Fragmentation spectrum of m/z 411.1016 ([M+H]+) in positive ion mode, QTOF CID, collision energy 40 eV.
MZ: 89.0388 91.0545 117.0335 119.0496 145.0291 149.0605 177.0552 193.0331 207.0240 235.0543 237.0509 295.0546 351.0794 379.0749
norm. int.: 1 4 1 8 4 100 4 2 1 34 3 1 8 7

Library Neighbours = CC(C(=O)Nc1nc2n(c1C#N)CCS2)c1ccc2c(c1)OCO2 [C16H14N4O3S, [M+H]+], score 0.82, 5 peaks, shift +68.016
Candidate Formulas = C21H18N2O5S (+1.7 ppm), C22H20ClN2O2P (-1.9 ppm), C14H21ClFN4O5P (+5.1 ppm); 240 CHNOPSFCl formulas within 10 ppm
Formula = C21H18N2O5S
Precursor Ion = C21H19N2O5S+
Diagnostic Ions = 91.0545 = benzyl/tropylium
Smiles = COC(=O)Cc1ccccc1C(=O)Nc1nc(-c2ccc3c(c2)OCCO3)cs1
